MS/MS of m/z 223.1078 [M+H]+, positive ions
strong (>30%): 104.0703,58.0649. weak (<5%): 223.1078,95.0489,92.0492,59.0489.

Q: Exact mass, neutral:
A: 222.1004
Q: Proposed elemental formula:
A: C11H14N2O3
Q: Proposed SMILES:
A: CC(C)(NC(=O)Nc1ccccc1)C(=O)O
Q: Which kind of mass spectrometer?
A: Orbitrap ID-X
Q: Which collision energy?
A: merged NCE 15/20/30/60
